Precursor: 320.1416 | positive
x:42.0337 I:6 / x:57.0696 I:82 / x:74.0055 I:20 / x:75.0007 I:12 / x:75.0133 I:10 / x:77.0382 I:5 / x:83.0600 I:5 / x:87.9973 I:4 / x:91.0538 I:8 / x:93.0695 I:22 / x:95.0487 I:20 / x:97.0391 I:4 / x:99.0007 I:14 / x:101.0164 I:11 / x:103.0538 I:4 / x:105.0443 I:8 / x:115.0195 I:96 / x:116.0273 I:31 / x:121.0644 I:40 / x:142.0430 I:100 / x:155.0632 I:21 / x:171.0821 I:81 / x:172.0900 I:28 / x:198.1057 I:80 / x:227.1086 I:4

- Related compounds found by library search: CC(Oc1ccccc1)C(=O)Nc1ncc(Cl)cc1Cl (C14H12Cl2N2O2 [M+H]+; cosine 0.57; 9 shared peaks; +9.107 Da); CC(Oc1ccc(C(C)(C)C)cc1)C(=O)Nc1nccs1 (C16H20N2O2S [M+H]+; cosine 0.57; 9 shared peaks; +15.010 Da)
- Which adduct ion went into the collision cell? [M+H]+
- Anyone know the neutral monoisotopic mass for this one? 319.1354
- Anyone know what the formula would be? C16H21N3O2S
- Marker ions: 57.0696 = butyl cation
- 2D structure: CC(Oc1ccccc1)C(=O)Nc1nnc(CC(C)(C)C)s1
- Which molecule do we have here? N-[5-(2,2-dimethylpropyl)-1,3,4-thiadiazol-2-yl]-2-phenoxypropanamide
- MS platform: Orbitrap ID-X
- CE: NCE 60
